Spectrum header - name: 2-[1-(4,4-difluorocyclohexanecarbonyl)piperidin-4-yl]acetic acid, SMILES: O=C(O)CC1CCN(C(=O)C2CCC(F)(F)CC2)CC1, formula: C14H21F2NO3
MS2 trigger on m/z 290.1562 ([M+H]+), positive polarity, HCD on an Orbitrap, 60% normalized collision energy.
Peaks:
strong (>30%): 79.0538 [C6H7+] 82.0647 [C5H8N+] 99.0601 [C6H8F+] 126.0909 [C7H12NO+] 144.1015 [C7H14NO2+]
medium (5-30%): 55.0176 [C3H3O+] 58.0648 [C3H8N+] 67.0539 [C5H7+] 81.0695 [C6H9+] 83.0488 [C5H7O+] 85.0644 [C5H9O+] 95.0487 [C6H7O+] 152.0702 [C8H10NO2+] 198.1120 [C10H16NO3+]
weak (<5%): 59.0289 [C3H4F+] 109.0643 [C7H9O+] 124.0753 [C7H10NO+] 128.0703 [C6H10NO2+] 138.0910 [C8H12NO+] 180.1015 [C10H14NO2+]
